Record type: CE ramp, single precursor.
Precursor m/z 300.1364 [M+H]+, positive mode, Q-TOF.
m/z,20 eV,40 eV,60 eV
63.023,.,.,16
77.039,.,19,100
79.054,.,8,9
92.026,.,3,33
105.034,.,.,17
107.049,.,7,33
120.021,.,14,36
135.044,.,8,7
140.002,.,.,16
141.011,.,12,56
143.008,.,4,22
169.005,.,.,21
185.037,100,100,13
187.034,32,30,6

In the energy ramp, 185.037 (C9H10ClO2+) starts as the base peak and 77.039 (C6H5+) ends as it.
{"fragments": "185.037 C9H10ClO2+; 169.005 C8H6ClO2+; 141.011 C7H6ClO+; 140.002 C7H5ClO+; 107.049 C7H7O+; 105.034 C7H5O+; 77.039 C6H5+", "formula": "C15H22ClNO3", "smiles": "COc1cc(CNC2CCC(O)CC2)cc(Cl)c1OC"}
